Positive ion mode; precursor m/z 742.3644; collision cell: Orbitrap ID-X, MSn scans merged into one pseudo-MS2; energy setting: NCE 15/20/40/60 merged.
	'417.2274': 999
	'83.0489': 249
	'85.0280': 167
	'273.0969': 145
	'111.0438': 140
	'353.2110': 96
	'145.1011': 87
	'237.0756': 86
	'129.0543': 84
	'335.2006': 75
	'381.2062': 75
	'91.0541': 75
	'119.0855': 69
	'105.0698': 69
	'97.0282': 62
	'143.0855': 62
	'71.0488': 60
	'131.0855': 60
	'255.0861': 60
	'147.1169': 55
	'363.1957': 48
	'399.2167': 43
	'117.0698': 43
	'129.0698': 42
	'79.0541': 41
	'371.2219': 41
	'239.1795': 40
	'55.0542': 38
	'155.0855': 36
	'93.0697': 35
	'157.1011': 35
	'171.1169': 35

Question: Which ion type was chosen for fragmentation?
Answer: [M+NH4]+
Question: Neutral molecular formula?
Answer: C36H52O15
Question: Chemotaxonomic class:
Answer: Lipids and lipid-like molecules > Steroids and steroid derivatives > Steroid lactones
Question: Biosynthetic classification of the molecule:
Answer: Terpenoids / Steroids / Bufadienolides
Question: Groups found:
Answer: aldehyde; alcohol; glycoside; steroid-type tetracycle
Question: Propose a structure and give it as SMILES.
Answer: CC1OC(OC2CCC3(C=O)C4CCC5(C)C(c6ccc(=O)oc6)CCC5(O)C4CCC3(O)C2)C(O)C(O)C1OC1OC(CO)C(O)C(O)C1O
Question: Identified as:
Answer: Hellebrin
